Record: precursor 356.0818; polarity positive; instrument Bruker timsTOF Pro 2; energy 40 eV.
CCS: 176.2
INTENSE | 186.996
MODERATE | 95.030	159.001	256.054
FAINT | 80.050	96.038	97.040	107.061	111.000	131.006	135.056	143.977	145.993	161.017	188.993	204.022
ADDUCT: [M+H]+
NEUTRAL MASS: 355.0735
PRECURSOR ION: C15H16ClFN3O4+
FRAGMENTS: 256.054 C12H12ClFNO2+, 186.996 C8H5ClFO2+, 159.001 C7H5ClFO+, 135.056 C7H7N2O+, 131.006 C6H5ClF+, 107.061 C6H7N2+, 95.030 C6H4F+
FORMULA: C15H15ClFN3O4
RDBE: 9
GROUPS: amide, methoxy, benzene ring, pyrazole, aryl fluoride, aryl chloride
SMILES: COc1cc(Cl)c(F)c(C(=O)NC2COCC2Oc2cn[nH]c2)c1
